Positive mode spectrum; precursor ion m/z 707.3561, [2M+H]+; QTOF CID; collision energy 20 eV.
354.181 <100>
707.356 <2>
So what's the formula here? C20H23N3O3. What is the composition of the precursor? C40H47N6O6+.
